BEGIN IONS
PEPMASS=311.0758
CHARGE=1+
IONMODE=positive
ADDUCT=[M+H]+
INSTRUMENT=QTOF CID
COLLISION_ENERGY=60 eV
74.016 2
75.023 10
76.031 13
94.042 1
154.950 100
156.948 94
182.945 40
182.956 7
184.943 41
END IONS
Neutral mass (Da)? 310.0681. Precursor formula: C14H20BrN2O+. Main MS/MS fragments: 182.945 C7H4BrO+; 154.950 C6H4Br+; 76.031 C6H4+; 75.023 C6H3+. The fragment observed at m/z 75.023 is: C6H3+. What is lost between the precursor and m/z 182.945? C7H16N2. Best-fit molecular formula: C14H19BrN2O. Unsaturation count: 6. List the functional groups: amide; primary amine; benzene ring; piperidine; aryl bromide. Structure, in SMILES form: CC(N)C1CCCN(C(=O)c2ccccc2Br)C1.
